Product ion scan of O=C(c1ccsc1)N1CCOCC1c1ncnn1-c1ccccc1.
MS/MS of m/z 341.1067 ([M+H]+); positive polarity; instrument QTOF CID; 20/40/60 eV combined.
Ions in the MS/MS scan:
82.996=52 "C4H3S+"; 110.990=1000 "C5H3OS+"; 146.072=72 "C8H8N3+"; 196.043=45 "C9H10NO2S+"; 256.054=89;
341.108=267 "C17H17N4O2S+"
CCS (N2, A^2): 175.2
